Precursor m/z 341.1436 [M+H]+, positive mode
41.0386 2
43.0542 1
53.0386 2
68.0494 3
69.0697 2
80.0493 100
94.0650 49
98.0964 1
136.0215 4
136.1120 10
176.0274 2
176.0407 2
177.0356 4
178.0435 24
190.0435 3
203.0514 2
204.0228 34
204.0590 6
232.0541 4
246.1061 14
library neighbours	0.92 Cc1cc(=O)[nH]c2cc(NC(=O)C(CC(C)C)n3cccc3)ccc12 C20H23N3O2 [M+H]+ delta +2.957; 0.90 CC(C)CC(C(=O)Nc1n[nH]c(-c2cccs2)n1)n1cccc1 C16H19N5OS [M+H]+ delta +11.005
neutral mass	340.1358
formula	C18H20N4OS
fragments	246.1061 C13H16N3S+; 204.0590 C10H10N3S+; 204.0228 C9H6N3OS+; 178.0435 C8H8N3S+; 177.0356 C8H7N3S+; 136.1120 C9H14N+; 94.0650 C6H8N+; 80.0493 C5H6N+
smiles	c1ncccc1-c1csc(NC(=O)C(CC(C)C)n2cccc2)n1
instrument	Orbitrap ID-X
collision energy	NCE 60
